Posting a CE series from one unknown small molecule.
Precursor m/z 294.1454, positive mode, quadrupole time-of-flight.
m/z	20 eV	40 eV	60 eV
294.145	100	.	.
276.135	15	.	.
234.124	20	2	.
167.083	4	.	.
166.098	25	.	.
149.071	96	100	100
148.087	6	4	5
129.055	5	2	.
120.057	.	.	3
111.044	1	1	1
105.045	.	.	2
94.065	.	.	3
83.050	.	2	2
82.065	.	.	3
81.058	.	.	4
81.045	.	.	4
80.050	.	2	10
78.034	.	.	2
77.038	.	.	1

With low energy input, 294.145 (C14H20N3O4+) is the prominent product ion; with high energy input, 149.071 (C8H9N2O+) is.
Which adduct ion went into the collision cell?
[M+H]+
Which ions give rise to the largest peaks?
276.135 C14H18N3O3+, 234.124 C12H16N3O2+, 166.098 C8H12N3O+, 149.071 C8H9N2O+
Elemental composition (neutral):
C14H19N3O4
Canonical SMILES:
Cn1nc(C(=O)NC2(CC(=O)O)CCOC2)cc1C1CC1
